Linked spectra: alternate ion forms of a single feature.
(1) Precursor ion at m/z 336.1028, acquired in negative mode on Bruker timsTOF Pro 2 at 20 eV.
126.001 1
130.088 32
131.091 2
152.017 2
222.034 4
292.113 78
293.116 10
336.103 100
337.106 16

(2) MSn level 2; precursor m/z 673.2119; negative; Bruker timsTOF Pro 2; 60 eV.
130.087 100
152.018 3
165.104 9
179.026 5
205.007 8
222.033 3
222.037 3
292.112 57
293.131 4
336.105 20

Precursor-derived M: 337.1101 from 336.1028 as [M-H]-, 337.1096 from 673.2119 as [2M-H]-.
formula	C15H19N3O4S
fragments	from the [M-H]- precursor, 292.113 C14H18N3O2S-; 222.034 C9H8N3O2S-; 130.088 C6H12NO2-
name	3,3-dimethyl-2-{3-[5-(thiophen-3-yl)-1,3,4-oxadiazol-2-yl]propanamido}butanoic acid
smiles	CC(C)(C)C(NC(=O)CCc1nnc(-c2ccsc2)o1)C(=O)O
